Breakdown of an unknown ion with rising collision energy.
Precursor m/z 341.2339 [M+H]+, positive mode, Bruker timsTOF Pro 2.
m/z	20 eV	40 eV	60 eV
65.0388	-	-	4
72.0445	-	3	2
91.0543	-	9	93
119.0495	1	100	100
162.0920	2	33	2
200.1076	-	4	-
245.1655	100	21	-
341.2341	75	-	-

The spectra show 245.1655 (C15H21N2O+) as the strongest signal at low energy, with 119.0495 (C8H7O+) taking its place at high energy.
fragments: 245.1655 C15H21N2O+, 162.0920 C10H12NO+, 119.0495 C8H7O+, 91.0543 C7H7+
formula: C20H28N4O
smiles: Cc1cc(C)n(CC2CCCN2Cc2cccc(C(=O)N(C)C)c2)n1
